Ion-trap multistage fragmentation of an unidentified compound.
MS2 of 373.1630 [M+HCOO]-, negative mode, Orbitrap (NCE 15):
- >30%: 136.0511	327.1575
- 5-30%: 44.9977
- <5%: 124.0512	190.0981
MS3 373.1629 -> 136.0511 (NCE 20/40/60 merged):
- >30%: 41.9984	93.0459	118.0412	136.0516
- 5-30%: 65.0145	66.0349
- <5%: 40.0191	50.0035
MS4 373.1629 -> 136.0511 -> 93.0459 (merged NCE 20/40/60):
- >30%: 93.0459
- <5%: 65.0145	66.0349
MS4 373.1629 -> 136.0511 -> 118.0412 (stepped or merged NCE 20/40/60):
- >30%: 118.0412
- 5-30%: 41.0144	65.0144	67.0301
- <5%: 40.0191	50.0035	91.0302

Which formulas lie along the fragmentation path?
C17H21N6O4- -(C11H15N3O3)-> C6H6N3O- -(CHNO)-> C5H5N2-
C17H21N6O4- -(C11H15N3O3)-> C6H6N3O- -(H2O)-> C6H4N3-
{"formula": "C16H20N6O2", "smiles": "CNC(=O)c1ccn(C2CCCN(c3ccncc3C(N)=O)C2)n1"}
